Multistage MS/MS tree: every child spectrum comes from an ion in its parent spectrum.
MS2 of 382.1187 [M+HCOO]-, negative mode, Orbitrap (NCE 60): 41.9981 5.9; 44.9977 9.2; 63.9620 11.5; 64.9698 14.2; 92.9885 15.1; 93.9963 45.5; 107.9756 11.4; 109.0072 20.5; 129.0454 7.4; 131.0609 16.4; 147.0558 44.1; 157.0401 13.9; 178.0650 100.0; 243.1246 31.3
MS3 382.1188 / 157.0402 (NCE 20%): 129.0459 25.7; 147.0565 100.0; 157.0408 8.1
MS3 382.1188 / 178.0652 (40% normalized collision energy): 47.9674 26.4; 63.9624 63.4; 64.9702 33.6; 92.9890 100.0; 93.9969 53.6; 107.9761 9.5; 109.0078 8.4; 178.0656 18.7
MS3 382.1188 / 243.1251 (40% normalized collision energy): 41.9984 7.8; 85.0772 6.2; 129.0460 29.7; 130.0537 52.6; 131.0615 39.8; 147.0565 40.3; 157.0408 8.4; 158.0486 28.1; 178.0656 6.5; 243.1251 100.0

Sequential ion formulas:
C15H20N5O5S-, minus C10H8N2O3 gives C5H12N3O2S-
C15H20N5O5S-, minus C2H5NO4S gives C13H15N4O-
{"formula": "C14H19N5O3S", "smiles": "O=S(=O)(NC)N1CCN(C(=O)Cc2c[nH]c3ncccc23)CC1"}
